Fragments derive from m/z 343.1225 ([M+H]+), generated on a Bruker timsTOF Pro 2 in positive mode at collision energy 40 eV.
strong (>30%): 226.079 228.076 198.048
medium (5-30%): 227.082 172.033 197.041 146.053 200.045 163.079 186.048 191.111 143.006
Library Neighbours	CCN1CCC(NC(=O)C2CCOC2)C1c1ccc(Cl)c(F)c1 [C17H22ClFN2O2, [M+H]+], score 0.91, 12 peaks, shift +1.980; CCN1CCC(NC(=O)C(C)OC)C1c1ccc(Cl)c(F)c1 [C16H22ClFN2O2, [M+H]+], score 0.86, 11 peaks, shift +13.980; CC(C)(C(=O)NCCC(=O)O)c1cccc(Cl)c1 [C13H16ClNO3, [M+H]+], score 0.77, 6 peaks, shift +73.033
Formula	C16H20ClFN2O3
Fragments	226.079 C12H14ClFN+, 198.048 C10H10ClFN+, 172.033 C8H8ClFN+
Rdbe	7
Smiles	CCN1CCC(NC(=O)C(C)C(=O)O)C1c1ccc(Cl)c(F)c1
